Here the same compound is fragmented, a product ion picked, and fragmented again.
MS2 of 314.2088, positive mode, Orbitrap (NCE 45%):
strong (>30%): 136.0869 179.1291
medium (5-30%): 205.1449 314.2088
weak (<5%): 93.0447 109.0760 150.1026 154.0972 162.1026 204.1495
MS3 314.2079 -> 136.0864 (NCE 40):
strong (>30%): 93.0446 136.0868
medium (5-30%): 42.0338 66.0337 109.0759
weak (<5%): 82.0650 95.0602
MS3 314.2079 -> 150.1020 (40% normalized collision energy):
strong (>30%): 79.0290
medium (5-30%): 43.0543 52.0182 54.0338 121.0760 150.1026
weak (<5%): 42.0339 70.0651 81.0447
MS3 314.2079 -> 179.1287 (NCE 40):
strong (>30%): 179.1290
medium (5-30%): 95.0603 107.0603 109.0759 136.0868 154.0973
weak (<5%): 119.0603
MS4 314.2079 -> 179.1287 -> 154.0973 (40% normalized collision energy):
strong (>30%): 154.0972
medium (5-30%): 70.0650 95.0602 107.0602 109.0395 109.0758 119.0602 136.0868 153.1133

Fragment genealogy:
C16H24N7+ -(C9H14N4)-> C7H10N3+
C16H24N7+ -(C8H12N4)-> C8H12N3+
C16H24N7+ -(C7H9N3)-> C9H15N4+
1. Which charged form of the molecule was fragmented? [M+H]+
2. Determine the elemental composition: C16H23N7
3. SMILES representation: Cc1cc(N(C)C)nc(N2CCN(c3nccnc3C)CC2)n1
